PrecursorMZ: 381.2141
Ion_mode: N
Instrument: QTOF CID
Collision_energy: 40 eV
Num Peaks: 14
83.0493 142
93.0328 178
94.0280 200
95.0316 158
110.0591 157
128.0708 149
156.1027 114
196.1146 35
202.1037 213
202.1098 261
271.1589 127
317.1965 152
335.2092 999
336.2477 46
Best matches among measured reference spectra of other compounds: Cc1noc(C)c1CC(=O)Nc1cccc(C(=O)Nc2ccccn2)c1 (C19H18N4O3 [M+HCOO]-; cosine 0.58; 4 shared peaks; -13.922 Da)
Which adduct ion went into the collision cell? [M+HCOO]-
Give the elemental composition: C17H28N4O3
Predicted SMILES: O=C(NCC1CC(c2nncn2C)CC1O)C1(OCC)CCCC1
